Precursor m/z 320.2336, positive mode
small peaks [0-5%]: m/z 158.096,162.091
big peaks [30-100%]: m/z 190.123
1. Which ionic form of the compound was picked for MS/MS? [M+H]+
2. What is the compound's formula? C18H29N3O2
3. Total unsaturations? 6
4. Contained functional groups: alcohol; methoxy; tertiary amine; aniline nitrogen; benzene ring; piperazine
5. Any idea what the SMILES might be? C1CN(CCO)CCN1C1CCCc2c(ccc(N)c2OC)C1
6. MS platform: Orbitrap ID-X
7. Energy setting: 30% (normalized)
